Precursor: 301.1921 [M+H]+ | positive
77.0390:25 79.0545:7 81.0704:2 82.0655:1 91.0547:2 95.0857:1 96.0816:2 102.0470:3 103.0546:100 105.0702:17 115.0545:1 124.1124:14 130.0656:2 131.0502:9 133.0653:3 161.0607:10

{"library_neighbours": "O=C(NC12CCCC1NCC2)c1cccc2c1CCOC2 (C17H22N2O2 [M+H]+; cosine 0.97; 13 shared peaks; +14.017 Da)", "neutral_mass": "300.1838", "candidate_formulas": "C9H26FN6O2P (+3.1 ppm), C18H24N2O2 (+3.5 ppm), C13H25ClN6 (+6.3 ppm), C15H25F5 (-9.4 ppm), C23H24 (-9.9 ppm); 19 CHNOPSFCl formulas within 10 ppm", "formula": "C18H24N2O2", "fragments": "161.0607 C10H9O2+, 133.0653 C9H9O+, 131.0502 C9H7O+, 124.1124 C8H14N+, 105.0702 C8H9+, 103.0546 C8H7+, 79.0545 C6H7+, 77.0390 C6H5+", "smiles": "NC1CC12CCC(NC(=O)c1cccc3c1CCOC3)CC2", "name": "N-{1-aminospiro[2.5]octan-6-yl}-3,4-dihydro-1H-2-benzopyran-5-carboxamide", "instrument": "Bruker timsTOF Pro 2", "collision_energy": "60 eV", "ccs": "178.7"}
